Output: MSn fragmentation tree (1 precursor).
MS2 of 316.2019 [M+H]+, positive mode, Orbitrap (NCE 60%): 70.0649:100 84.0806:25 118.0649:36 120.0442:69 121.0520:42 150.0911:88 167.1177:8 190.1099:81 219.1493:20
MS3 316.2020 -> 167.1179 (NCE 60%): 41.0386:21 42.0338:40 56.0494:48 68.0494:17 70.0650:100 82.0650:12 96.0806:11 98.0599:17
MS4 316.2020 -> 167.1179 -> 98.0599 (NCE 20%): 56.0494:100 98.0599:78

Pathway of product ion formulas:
C18H26N3O2+ -(C9H11NO)-> C9H15N2O+ -(C4H7N)-> C5H8NO+
Q: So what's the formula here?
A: C18H25N3O2
Q: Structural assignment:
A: COc1ccccc1N1CCN(C2CCN(C3CC3)C2=O)CC1
